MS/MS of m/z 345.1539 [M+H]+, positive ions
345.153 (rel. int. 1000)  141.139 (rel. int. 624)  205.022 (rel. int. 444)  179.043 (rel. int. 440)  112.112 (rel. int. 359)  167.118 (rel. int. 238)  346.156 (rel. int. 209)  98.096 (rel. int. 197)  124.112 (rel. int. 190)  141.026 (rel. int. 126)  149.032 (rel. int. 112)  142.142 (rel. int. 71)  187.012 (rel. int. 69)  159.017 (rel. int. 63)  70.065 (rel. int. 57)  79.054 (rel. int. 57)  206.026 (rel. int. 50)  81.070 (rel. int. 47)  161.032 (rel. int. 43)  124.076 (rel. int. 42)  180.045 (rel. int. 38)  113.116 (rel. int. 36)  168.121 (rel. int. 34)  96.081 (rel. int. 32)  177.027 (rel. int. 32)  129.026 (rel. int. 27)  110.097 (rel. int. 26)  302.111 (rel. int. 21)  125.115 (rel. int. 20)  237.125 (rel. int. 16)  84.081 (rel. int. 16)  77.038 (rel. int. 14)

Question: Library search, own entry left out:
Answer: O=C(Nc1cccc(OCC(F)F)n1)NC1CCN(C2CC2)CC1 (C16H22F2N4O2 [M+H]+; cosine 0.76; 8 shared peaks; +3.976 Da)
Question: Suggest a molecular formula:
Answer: C15H19F3N4O2
Question: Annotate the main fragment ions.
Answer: 205.022 C7H4F3N2O2+; 179.043 C6H6F3N2O+; 167.118 C9H15N2O+; 141.139 C8H17N2+; 141.026 C6H3F2N2+; 124.112 C8H14N+; 112.112 C7H14N+; 98.096 C6H12N+
Question: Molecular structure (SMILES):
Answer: CN1CCC2(CC1)CCN2C(=O)Nc1cc(C(F)(F)F)c[nH]c1=O
Question: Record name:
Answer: 7-methyl-N-[2-oxo-5-(trifluoromethyl)-1,2-dihydropyridin-3-yl]-1,7-diazaspiro[3.5]nonane-1-carboxamide
Question: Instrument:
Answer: Bruker timsTOF Pro 2
Question: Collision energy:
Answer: 20/40/60 eV combined
Question: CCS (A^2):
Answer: 178.9
